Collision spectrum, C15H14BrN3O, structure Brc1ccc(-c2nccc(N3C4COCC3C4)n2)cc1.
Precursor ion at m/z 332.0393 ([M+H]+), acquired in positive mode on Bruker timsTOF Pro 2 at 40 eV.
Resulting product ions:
# MZ;INTENSITY;assignment
288.013;100;C13H11BrN3+
276.013;98;C12H11BrN3+
249.998;94;C10H9BrN3+
273.998;69;C12H9BrN3+
261.998;55;C11H9BrN3+
332.040;38;C15H15BrN3O+
232.972;34;C10H6BrN2+
291.001;29;C12H10BrN3O+
249.001;24;
181.960;24;
83.050;23;C5H7O+
155.061;20;C10H7N2+
233.979;19;C10H7BrN2+
234.986;16;C10H8BrN2+
261.002;14;
273.003;13;C13H10BrN2+
